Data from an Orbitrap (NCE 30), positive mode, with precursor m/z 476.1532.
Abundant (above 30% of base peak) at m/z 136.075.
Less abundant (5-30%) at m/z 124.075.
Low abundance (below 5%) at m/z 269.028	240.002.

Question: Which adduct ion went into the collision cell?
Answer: [M+H]+
Question: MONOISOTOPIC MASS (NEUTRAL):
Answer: 475.1471
Question: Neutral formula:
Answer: C23H30BrN3O3
Question: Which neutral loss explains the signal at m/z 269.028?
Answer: C12H17NO2
Question: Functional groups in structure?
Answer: amide, aniline nitrogen, benzene ring, pyridine, aryl bromide
Question: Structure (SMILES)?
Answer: CCN(c1cc(Br)cc(C(=O)NCc2c(C)cc(C)[nH]c2=O)c1C)C1CCOCC1
